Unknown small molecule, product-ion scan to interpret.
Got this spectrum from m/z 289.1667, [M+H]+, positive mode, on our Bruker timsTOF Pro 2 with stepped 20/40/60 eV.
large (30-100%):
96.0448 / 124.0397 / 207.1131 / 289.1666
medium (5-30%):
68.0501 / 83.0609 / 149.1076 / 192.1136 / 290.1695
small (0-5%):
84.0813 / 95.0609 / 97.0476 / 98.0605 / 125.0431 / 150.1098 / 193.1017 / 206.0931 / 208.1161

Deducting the [M+H]+ adduct from the precursor gives 289.1667 - 1.0073 = 288.1594 Da.
Accurate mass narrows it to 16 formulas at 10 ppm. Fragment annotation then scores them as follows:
C12H21FN4O3 -1.2 ppm, 65%
C15H20N4O2 +2.8 ppm, 84%
C13H25N2O3P -3.0 ppm, 66%
C12H24N4O2S -8.9 ppm, 67%
Note: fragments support C15H20N4O2 best. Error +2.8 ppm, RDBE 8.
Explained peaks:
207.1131 C11H15N2O2+, loss of C4H6N2
149.1076 C9H13N2+, loss of C6H8N2O2
124.0397 C6H6NO2+, loss of C9H15N3
96.0448 C5H6NO+, loss of C10H15N3O
83.0609 C4H7N2+, loss of C11H14N2O2
Substructure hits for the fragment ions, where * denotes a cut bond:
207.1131 *C1CCCCN1C(=O)c1oc(C)nc1C
149.1076 *CCCCC(*)c1ccnn1C
124.0397 *C(=O)c1oc(C)nc1C
96.0448 *c1oc(C)nc1C
Verdict: Cc1nc(C)c(C(=O)N2CCCCC2c2ccnn2C)o1 (formula C15H20N4O2).
